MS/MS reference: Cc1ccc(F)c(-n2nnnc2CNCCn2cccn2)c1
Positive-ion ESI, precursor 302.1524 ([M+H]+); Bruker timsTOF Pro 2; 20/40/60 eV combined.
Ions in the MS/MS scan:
strong (>30%): 124.0874 [C6H10N3+]
medium (5-30%): 69.0448 [C3H5N2+] 95.0605 [C5H7N2+]
weak (<5%): 150.0722 151.0683 163.0669
